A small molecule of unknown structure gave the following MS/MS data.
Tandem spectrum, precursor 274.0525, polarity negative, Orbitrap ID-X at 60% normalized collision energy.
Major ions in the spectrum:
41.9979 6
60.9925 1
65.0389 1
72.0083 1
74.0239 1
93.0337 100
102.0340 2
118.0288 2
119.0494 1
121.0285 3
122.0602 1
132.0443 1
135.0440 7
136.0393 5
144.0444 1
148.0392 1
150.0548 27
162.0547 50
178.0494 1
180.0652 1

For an [M-H]- ion, the uncharged species has mass 274.0525 + 1.0073 = 275.0598 Da.
Formula: C11H11F2NO5, -2.7 ppm, RDBE 6 (one of 18 candidates at 5 ppm).
How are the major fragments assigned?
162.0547 C9H8NO2-, loss of C2H2F2O3
150.0548 C8H8NO2-, loss of C3H2F2O3
136.0393 C7H6NO2-, loss of C4H4F2O3
135.0440 C8H7O2-, loss of C3H3F2NO3
93.0337 C6H5O-, loss of C5H5F2NO4
41.9979 CNO-, loss of C10H10F2O4; cyanate
Annotated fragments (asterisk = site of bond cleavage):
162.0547 *c1ccccc1C(=O)NC(*)CO
136.0393 *NC(=O)c1ccccc1O*
93.0337 *Oc1ccccc1*
Taken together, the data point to O=C(NC(CO)C(=O)O)c1ccccc1OC(F)F (C11H11F2NO5).
Mirror-image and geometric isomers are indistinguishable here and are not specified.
